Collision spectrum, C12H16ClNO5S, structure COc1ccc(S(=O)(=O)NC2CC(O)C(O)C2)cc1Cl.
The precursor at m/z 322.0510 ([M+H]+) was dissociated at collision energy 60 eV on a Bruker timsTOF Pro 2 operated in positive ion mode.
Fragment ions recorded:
-----
* Masse 63.023, Int. 8 C5H3+
* Masse 77.039, Int. 53 C6H5+
* Masse 79.018, Int. 18 C5H3O+
* Masse 83.050, Int. 8 C5H7O+
* Masse 111.000, Int. 100 C6H4Cl+
* Masse 125.987, Int. 90
* Masse 126.995, Int. 8 C6H4ClO+
* Masse 139.008, Int. 12
-----
